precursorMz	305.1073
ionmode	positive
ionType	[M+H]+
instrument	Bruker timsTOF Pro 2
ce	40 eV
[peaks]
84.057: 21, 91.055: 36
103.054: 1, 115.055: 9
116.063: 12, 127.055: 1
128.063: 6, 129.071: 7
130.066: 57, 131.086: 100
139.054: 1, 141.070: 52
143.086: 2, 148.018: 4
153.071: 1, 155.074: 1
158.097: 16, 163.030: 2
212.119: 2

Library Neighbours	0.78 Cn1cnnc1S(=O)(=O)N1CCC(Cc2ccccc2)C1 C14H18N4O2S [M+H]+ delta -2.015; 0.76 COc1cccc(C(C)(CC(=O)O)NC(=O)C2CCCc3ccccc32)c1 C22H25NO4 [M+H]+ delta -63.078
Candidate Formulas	C14H16N4O2S (+2.1 ppm), C8H18F2N4O4S (-5.5 ppm), C9H14F2N8S (-9.9 ppm), C18H18ClFO (-9.9 ppm); 51 CHNOPSFCl formulas within 10 ppm
Formula	C14H16N4O2S
Fragments	141.070 C11H9+; 131.086 C10H11+; 130.066 C9H8N+; 91.055 C7H7+; 84.057 C3H6N3+
Diagnostic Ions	91.055 = benzyl/tropylium
Rdbe	9
Smiles	Cn1nncc1S(=O)(=O)NC1C2CCc3ccccc3C21
